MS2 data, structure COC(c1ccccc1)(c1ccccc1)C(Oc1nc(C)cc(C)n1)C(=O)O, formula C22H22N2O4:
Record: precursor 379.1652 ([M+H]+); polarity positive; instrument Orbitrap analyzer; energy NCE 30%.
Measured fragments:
medium: [329.128 [C21H17N2O2+] 303.149 [C20H19N2O+] 301.133 [C20H17N2O+] 179.085 [C14H11+]]
tall: [125.071 [C6H9N2O+]]
